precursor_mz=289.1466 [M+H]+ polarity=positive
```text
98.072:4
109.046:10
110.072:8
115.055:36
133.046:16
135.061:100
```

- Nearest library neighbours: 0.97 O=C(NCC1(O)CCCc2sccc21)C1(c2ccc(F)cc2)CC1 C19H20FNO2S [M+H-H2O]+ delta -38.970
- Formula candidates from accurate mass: C15H17FN4O (+2.4 ppm), C14H22ClFN2O (-4.0 ppm), C10H17F5N4 (+6.9 ppm), C9H22ClFN4O3 (+10.0 ppm); 23 CHNOPSFCl formulas within 10 ppm
- Elemental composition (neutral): C15H17FN4O
- List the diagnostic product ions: 109.046 = fluorobenzyl
- What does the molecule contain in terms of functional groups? amide; benzene ring; aryl fluoride
- SMILES: Cc1nnc(CNC(=O)C2(c3ccccc3F)CC2)n1C
- Which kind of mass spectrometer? Bruker timsTOF Pro 2
- Collision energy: 40 eV
- CCS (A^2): 167.4
